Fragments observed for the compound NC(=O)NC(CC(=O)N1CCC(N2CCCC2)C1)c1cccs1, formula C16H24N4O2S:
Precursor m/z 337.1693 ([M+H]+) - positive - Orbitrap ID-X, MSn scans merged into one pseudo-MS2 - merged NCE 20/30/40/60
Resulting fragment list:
strong (>30%): 65.0385 109.0106 137.0055 139.0866 141.1386 167.1180 277.1372
medium (5-30%): 206.0635
